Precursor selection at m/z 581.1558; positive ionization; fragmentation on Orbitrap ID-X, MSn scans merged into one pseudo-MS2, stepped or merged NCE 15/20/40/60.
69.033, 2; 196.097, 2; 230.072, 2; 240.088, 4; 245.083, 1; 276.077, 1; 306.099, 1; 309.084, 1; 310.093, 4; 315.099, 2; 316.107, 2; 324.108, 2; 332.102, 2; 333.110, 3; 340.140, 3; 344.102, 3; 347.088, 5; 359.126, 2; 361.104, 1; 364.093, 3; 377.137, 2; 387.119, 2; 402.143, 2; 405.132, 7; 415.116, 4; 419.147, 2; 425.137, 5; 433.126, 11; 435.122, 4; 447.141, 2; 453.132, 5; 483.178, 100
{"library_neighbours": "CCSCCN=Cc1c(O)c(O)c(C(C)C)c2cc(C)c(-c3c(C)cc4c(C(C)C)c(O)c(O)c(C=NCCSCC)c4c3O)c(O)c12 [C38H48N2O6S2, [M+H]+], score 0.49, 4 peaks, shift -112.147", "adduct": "[M+H]+", "neutral_mass": "580.1483", "candidate_formulas": "C23H26FN6O9P (+0.4 ppm), C18H36ClF2O14P (-2.4 ppm), C25H33Cl2F6O2P (-2.4 ppm); 421 CHNOPSFCl formulas within 5 ppm", "formula": "C23H26FN6O9P", "fragments": "483.178 C23H24FN6O5+, 240.088 C12H10N5O+", "class": "Benzenoids > Benzene and substituted derivatives > Aniline and substituted anilines", "name": "Fostamatinib", "smiles": "COc1cc(Nc2ncc(F)c(Nc3ccc4c(n3)N(COP(=O)(O)O)C(=O)C(C)(C)O4)n2)cc(OC)c1OC"}
